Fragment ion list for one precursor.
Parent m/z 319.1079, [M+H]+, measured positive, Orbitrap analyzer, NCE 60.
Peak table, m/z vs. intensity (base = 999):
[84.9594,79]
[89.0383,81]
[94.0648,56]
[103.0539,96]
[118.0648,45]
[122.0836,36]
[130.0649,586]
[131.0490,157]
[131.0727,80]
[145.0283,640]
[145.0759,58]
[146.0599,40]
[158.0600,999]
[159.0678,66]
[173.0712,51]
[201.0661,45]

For [M+H]+ the neutral molecule weighs 319.1079 - 1.0073 = 318.1006.
34 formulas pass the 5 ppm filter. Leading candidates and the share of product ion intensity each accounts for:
C19H14N2O3 +0.6 ppm, 97%
C9H12F2N8O3 +1.8 ppm, 97%
C16H15FN2O4 -3.0 ppm, 97%
C14H15ClN6O +3.3 ppm, 97%
C13H15N6O2P +3.8 ppm, 97%
Tied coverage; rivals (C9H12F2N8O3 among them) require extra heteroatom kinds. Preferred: C19H14N2O3, +0.6 ppm, RDBE 14.
Subformula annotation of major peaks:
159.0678 C10H9NO+, loss of C9H6NO2
158.0600 C10H8NO+, loss of C9H7NO2
145.0759 C9H9N2+, loss of C10H6O3
145.0283 C9H5O2+, loss of C10H10N2O
131.0727 C9H9N+, loss of C10H6NO3
130.0649 C9H8N+, loss of C10H7NO3
103.0539 C8H7+, loss of C11H8N2O3
94.0648 C6H8N+, loss of C13H7NO3
89.0383 C7H5+, loss of C12H10N2O3
Fragment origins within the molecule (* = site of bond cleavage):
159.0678 *Cc1ccc(-c2ccco2)nc1
158.0600 *Cc1ccc(-c2ccco2)nc1
145.0283 *C(=O)c1cc2ccccc2o1
94.0648 *Cc1ccc(*)nc1
Structure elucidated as O=C(NCc1ccc(-c2ccco2)nc1)c1cc2ccccc2o1; its formula is C19H14N2O3.
